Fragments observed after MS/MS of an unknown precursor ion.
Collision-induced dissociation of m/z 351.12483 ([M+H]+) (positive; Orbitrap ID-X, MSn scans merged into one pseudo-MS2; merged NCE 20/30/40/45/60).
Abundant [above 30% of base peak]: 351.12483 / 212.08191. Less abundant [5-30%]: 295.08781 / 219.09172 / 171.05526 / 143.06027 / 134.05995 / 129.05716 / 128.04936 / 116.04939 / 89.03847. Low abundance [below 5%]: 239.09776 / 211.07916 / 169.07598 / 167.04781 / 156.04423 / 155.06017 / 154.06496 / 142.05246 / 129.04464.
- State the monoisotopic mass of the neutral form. 350.1179
- formula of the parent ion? C19H16FN4O2+
- Neutral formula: C19H15FN4O2
- How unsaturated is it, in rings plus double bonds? 14
- Moieties: amide; benzene ring; indole; aryl fluoride
- Please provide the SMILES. Cc1nnc(-c2ccc3ccn(CC(=O)Nc4ccccc4F)c3c2)o1
